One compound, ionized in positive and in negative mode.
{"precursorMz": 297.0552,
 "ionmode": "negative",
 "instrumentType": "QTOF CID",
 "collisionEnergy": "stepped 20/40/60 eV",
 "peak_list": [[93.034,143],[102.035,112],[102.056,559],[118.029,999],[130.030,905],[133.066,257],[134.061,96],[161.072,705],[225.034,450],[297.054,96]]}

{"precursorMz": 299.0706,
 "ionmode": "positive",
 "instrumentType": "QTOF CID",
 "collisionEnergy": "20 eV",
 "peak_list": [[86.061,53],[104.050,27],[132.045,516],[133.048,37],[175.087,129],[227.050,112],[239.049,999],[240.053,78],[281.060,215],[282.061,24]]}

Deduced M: 298.0625 from 297.0552 as [M-H]-, 298.0633 from 299.0706 as [M+H]+.
Give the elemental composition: C12H14N2O5S
Main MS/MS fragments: from the [M-H]- precursor, 225.034 C9H9N2O3S-; 130.030 C8H4NO-; 118.029 C7H4NO-; 102.056 C4H8NO2-; 102.035 C7H4N-
Which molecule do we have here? 3-[N-methyl(1,2-benzoxazol-3-yl)methanesulfonamido]propanoic acid
Give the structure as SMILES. CN(CCC(=O)O)S(=O)(=O)Cc1noc2ccccc12
